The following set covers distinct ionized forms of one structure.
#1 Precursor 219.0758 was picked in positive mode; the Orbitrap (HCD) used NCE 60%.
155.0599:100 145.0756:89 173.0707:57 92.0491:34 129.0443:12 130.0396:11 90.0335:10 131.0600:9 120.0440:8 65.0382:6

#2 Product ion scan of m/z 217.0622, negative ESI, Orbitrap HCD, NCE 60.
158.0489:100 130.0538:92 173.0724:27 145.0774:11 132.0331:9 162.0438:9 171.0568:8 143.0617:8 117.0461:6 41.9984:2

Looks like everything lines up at 218.0685 from 219.0758 as [M+H]+; 218.0695 from 217.0622 as [M-H]- neutral.
formula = C11H10N2O3
fragments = from the [M-H]- precursor, 173.0724 C10H9N2O-, 171.0568 C10H7N2O-, 158.0489 C9H6N2O-, 145.0774 C9H9N2-, 130.0538 C8H6N2-
smiles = O=C(O)CCc1nc2ccccc2[nH]c1=O
